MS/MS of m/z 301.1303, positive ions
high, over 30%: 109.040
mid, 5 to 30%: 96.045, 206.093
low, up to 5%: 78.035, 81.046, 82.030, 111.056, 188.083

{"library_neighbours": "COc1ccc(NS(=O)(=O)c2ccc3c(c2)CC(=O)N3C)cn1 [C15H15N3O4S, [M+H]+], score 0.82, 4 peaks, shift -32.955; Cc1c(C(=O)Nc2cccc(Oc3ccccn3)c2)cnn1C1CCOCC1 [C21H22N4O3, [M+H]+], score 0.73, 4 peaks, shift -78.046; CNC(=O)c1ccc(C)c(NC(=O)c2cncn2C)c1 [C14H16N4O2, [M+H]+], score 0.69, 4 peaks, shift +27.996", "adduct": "[M+H]+", "formula": "C15H16N4O3", "fragments": "206.093 C10H12N3O2+, 109.040 C5H5N2O+, 96.045 C5H6NO+", "smiles": "COc1nccc(C(=O)N2CCC(Oc3ccccn3)C2)n1", "instrument": "Bruker timsTOF Pro 2", "collision_energy": "40 eV", "ccs": "162.1"}
